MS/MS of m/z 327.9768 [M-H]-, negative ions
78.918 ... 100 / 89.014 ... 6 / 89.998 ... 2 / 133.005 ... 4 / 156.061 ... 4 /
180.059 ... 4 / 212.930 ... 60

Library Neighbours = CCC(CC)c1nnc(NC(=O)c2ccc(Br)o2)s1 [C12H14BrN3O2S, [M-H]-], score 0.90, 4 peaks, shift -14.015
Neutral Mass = 328.9834
Formula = C11H12BrN3O2S
Diagnostic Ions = 78.918 = bromide
Groups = amide, furan, aryl bromide
Smiles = CC(C)Cc1nnc(NC(=O)c2ccc(Br)o2)s1
Instrument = Bruker timsTOF Pro 2
Collision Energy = 40 eV
Ccs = 170.7
